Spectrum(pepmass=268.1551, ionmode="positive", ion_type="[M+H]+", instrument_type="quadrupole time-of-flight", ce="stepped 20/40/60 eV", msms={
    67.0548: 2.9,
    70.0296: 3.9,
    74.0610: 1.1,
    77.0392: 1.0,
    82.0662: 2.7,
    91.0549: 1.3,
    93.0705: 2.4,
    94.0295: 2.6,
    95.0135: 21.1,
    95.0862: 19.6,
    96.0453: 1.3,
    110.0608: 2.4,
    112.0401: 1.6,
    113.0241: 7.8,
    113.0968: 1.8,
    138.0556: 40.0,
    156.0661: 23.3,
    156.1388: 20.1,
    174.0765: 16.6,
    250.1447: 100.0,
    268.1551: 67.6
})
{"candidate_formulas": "C7H21N7O2S (+0.3 ppm), C14H21NO4 (+2.9 ppm), C7H18FN7O3 (+8.6 ppm); 13 CHNOPSFCl formulas within 10 ppm", "formula": "C14H21NO4", "fragments": "250.1447 C14H20NO3+, 174.0765 C7H12NO4+, 156.1388 C9H18NO+, 156.0661 C7H10NO3+, 138.0556 C7H8NO2+, 113.0241 C5H5O3+, 95.0862 C7H11+, 95.0135 C5H3O2+", "smiles": "O=C(O)C1CC1C(=O)N1CCOC2(CCCCC2)C1"}
